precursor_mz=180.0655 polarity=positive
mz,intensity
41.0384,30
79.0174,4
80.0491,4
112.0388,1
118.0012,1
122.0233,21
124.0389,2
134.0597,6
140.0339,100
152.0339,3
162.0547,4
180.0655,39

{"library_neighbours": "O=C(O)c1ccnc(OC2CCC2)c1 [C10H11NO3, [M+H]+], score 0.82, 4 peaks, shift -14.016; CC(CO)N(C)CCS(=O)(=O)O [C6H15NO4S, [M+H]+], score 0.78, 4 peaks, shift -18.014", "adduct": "[M+H]+", "formula": "C9H9NO3", "fragments": "162.0547 C9H8NO2+, 140.0339 C6H6NO3+, 134.0597 C8H8NO+, 122.0233 C6H4NO2+, 80.0491 C5H6N+, 79.0174 C5H3O+, 41.0384 C3H5+", "neutral_losses": "H2O (water) to 162.0547; CH2O2 (formic acid (or H2O + CO)) to 134.0597", "rdbe": "6", "groups": "carboxylic acid, pyridine", "smiles": "O=C(O)c1ccc(=O)n(C2CC2)c1", "instrument": "Orbitrap ID-X", "collision_energy": "NCE 30%"}
